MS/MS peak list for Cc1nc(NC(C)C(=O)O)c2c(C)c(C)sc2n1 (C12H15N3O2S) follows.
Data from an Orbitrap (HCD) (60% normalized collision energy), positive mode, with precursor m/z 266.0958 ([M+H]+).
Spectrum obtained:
42.034 80
119.060 65
119.073 80
120.068 67
126.037 181
137.017 62
150.037 132
151.033 58
152.040 214
152.053 244
153.048 639
164.040 74
177.048 495
178.032 132
178.056 49
179.064 787
193.079 747
194.075 94
195.059 44
220.090 999
